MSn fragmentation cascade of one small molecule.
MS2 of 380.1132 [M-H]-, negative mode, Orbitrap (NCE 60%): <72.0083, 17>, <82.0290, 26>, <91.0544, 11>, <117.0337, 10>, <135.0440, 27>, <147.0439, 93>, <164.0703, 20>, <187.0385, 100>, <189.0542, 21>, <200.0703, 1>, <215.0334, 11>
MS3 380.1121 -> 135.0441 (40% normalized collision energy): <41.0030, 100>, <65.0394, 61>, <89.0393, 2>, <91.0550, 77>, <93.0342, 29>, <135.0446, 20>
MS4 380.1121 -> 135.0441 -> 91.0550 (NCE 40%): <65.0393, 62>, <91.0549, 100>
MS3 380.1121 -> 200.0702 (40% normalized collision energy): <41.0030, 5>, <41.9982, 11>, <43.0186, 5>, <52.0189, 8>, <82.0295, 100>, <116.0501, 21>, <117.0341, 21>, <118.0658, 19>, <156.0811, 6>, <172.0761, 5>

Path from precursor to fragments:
C21H18NO6- -(C9H8O4)-> C12H10NO2-
What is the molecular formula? C21H19NO6. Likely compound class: Organic acids and derivatives / Carboxylic acids and derivatives. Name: EiM07-28439. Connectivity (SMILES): Cc1c(CC(=O)NC(Cc2ccccc2)C(=O)O)c(=O)oc2cc(O)ccc12.
